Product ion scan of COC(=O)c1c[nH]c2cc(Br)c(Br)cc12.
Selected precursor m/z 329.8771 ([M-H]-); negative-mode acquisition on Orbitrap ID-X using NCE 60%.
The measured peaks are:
**large, over 30%** 78.9184
**medium, 5 to 30%** 270.8638
**small, up to 5%** 297.8510, 329.8776
